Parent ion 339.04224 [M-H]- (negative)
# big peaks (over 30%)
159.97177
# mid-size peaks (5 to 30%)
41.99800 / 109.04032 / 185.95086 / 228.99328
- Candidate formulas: C7H13ClF4N6OS (-0.3 ppm), C14H14Cl2N4O2 (+0.4 ppm), C18H13O5P (-1.6 ppm), C9H13FN4O7S (+1.8 ppm), C10H15ClFN4O4P (-2.4 ppm); 66 CHNOPSFCl formulas within 5 ppm
- What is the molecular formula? C14H14Cl2N4O2
- How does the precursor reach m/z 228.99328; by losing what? C5H6N2O
- Hallmark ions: 41.99800 = cyanate
- Suggested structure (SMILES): Cc1noc(C2CN(CC(=O)Nc3ccc(Cl)c(Cl)c3)C2)n1
- Instrument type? Orbitrap ID-X
- CE: NCE 60
